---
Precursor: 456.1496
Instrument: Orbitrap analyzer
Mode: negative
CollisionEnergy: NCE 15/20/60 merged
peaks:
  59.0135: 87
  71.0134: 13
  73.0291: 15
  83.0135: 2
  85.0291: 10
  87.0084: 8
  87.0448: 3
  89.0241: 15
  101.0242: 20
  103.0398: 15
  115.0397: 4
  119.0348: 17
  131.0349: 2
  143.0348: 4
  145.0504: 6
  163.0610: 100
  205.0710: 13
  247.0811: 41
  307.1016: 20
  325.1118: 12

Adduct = [M-H]-
Neutral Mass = 457.1584
Formula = C20H27NO11
Smiles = N#CC(OC1OC(CO)C(O)C(O)C1OC1OC(C)C(O)C(O)C1O)c1ccc(O)cc1
